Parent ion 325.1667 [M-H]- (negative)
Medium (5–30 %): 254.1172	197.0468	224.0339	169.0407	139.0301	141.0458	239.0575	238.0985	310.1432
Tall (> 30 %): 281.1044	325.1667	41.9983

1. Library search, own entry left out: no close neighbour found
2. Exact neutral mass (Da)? 326.1743
3. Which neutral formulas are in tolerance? C18H22N4O2 (-0.9 ppm), C15H26ClF3N2 (+1.0 ppm), C10H26N6O4S (+1.1 ppm); 17 CHNOPSFCl formulas within 5 ppm
4. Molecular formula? C18H22N4O2
5. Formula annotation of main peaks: 310.1432 C17H18N4O2-, 281.1044 C15H13N4O2-, 239.0575 C12H7N4O2-, 238.0985 C14H12N3O-, 41.9983 CNO-
6. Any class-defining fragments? 41.9983 = cyanate
7. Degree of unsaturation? 10
8. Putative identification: N-(1-isobutyl-6-methoxy-1H-pyrazolo[3,4-b]quinolin-3-yl)propanamide
9. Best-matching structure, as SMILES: CCC(=O)Nc1nn(CC(C)C)c2nc3ccc(OC)cc3cc12
10. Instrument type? Orbitrap ID-X, MSn scans merged into one pseudo-MS2
11. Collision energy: stepped or merged NCE 20/40/45/60
